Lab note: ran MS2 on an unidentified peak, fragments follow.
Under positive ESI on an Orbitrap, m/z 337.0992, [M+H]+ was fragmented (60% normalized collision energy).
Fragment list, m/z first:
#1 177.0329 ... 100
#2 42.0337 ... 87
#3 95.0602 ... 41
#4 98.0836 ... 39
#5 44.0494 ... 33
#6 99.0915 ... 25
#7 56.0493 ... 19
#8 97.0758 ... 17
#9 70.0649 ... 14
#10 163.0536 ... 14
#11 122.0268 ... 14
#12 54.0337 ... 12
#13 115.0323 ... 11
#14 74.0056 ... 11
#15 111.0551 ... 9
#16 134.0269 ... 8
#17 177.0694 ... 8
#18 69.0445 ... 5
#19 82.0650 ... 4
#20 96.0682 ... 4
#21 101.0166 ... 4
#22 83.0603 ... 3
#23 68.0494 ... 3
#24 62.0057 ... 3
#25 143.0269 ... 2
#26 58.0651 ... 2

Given [M+H]+, one obtains M = 337.0992 - 1.0073 = 336.0919 Da.
Mass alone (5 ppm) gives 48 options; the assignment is C11H20N4O4S2, error -2.0 ppm, RDBE 4.
Observed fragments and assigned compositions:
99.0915 C5H11N2+, loss of C6H10N2O4S2
98.0836 C5H10N2+, loss of C6H11N2O4S2
95.0602 C5H7N2+, loss of C6H14N2O4S2
44.0494 C2H6N+, loss of C9H15N3O4S2
42.0337 C2H4N+, loss of C9H17N3O4S2
Proposed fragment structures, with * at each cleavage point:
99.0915 *N1CCCN(*)CC1
98.0836 *N1CCCN(*)CC1
95.0602 *c1cn(C)c(C)n1
This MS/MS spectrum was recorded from Cc1nc(S(=O)(=O)N2CCCN(S(C)(=O)=O)CC2)cn1C, which has the formula C11H20N4O4S2.
